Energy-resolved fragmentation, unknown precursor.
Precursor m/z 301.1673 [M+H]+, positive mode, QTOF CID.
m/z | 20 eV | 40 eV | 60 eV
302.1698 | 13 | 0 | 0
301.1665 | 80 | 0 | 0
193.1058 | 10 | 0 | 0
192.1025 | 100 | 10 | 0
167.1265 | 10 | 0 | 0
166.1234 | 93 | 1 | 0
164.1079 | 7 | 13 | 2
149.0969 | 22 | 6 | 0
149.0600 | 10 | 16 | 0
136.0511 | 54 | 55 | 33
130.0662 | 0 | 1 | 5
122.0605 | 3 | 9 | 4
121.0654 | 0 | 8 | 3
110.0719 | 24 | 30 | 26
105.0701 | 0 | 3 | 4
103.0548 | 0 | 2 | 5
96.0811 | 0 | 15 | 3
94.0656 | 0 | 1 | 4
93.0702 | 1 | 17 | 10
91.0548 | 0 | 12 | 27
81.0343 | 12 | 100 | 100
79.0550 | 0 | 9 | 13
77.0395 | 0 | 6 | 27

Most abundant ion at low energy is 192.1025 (C11H14NO2+); at high energy it is 81.0343 (C5H5O+).
1. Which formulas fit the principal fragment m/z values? 192.1025 C11H14NO2+; 166.1234 C10H16NO+; 164.1079 C10H14NO+; 149.0969 C10H13O+; 149.0600 C9H9O2+; 136.0511 C6H6N3O+; 110.0719 C5H8N3+; 96.0811 C6H10N+
2. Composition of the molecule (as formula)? C16H20N4O2
3. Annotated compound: 2-(furan-2-yl)-4-methyl-N-(3-methylpyridazin-4-yl)piperidine-1-carboxamide
4. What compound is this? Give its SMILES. C1CN(C(=O)Nc2ccnnc2C)C(c2ccco2)CC1C
